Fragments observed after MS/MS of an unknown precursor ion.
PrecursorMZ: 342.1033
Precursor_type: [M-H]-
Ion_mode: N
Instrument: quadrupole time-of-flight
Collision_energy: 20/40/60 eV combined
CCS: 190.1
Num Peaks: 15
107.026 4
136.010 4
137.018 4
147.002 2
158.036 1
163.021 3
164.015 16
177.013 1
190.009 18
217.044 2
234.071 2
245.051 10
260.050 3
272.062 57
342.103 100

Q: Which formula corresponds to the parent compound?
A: C16H17N5O2S
Q: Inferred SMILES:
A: CCCC(=O)Nc1nc2ccc(NC(=O)Cn3ccnc3)cc2s1
